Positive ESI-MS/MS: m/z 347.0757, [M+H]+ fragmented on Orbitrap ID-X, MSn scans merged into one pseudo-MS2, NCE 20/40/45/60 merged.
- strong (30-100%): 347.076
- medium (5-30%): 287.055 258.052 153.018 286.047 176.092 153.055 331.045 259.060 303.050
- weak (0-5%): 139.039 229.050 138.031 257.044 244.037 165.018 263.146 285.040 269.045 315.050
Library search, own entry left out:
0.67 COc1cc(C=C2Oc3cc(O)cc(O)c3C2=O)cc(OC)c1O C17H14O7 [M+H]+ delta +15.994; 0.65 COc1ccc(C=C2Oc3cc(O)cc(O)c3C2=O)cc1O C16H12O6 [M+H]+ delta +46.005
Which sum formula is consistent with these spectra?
C17H14O8
Are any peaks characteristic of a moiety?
153.018 = flavonoid A-ring RDA ion (1,3A+)
How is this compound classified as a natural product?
Shikimates and Phenylpropanoids / Flavonoids
Can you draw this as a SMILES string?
COc1cc(-c2oc3cc(O)cc(O)c3c(=O)c2O)cc(OC)c1O
Give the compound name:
Syringetin
